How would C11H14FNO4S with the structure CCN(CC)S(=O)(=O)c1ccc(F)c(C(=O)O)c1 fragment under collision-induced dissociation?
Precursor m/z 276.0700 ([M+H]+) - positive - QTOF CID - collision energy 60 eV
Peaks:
big peaks	83.029
mid-size peaks	93.013 [C6H2F+] / 139.019 [C7H4FO2+]
small peaks	121.010 / 72.080 [C4H10N+]
